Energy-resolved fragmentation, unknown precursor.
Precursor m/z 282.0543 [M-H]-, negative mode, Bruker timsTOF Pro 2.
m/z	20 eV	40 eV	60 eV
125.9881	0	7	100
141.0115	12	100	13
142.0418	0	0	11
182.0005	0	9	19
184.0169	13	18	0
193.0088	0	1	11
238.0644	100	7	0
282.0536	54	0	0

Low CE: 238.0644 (C12H13ClNO2-) most intense. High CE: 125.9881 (C6H3ClO-) most intense.
Identify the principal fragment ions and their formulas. 238.0644 C12H13ClNO2-, 193.0088 C10H6ClO2-, 184.0169 C8H7ClNO2-, 142.0418 C7H9ClN-, 141.0115 C7H6ClO-, 125.9881 C6H3ClO-. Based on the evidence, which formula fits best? C13H14ClNO4. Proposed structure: O=C(c1ccc(Cl)c(OC)c1)N1CCC(C(=O)O)C1.
